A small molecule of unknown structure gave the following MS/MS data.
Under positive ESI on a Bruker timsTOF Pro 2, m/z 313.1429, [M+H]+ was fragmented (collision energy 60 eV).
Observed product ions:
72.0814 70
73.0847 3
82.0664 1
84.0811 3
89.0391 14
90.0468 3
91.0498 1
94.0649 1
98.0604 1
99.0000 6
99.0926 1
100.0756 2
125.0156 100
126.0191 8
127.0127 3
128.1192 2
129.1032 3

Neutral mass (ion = [M+H]+): 313.1429 - 1.0073 = 312.1356 Da.
Of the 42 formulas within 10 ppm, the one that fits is C14H21ClN4O2 (+1.0 ppm, RDBE 6).
Candidate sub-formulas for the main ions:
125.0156 C7H6Cl+, loss of C7H16N4O2; chlorobenzyl
90.0468 C7H6+, loss of C7H16ClN4O2
89.0391 C7H5+, loss of C7H17ClN4O2
72.0814 C4H10N+, loss of C10H12ClN3O2
Substructure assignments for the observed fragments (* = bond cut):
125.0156 *Cc1ccc(Cl)cc1
90.0468 *Cc1ccc(*)cc1
89.0391 *Cc1ccc(*)cc1
72.0814 *CC(C)(C)N
The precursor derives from N-(2-amino-2-methylpropyl)-2-({[(4-chlorophenyl)methyl]carbamoyl}amino)acetamide (C14H21ClN4O2), SMILES CC(C)(N)CNC(=O)CNC(=O)NCc1ccc(Cl)cc1.
